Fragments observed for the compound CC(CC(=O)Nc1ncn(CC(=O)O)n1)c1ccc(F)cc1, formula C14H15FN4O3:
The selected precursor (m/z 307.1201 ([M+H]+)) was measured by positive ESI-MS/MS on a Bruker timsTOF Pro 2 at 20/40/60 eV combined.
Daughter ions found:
high (over 30%) at m/z 307.1204 [C14H16FN4O3+],143.0567 [C4H7N4O2+],123.0608 [C8H8F+],103.0542 [C8H7+],97.0509 [C3H5N4+].
mid (5 to 30%) at m/z 289.1101 [C14H14FN4O2+],185.0673 [C6H9N4O3+],167.0567 [C6H7N4O2+],85.0506 [C2H5N4+],77.0380 [C6H5+],70.0395 [C2H4N3+].
low (up to 5%) at m/z 211.0841 [C8H11N4O3+],169.0360 [C5H5N4O3+].
